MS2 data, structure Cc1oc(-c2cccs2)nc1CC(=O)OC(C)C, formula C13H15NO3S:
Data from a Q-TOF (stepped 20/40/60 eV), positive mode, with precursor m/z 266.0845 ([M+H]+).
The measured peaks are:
110.007 (44), 178.033 (100), 224.038 (45), 266.085 (4)
CCS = 161.5
